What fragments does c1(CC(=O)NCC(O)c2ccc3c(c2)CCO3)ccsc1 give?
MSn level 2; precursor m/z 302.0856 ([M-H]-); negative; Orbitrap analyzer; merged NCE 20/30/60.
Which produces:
(41.9980 7)
(57.9755 4)
(87.9960 9)
(129.0226 10)
(182.0268 7)
(187.0383 100)
(204.0658 4)
(228.9944 4)
(302.0841 28)
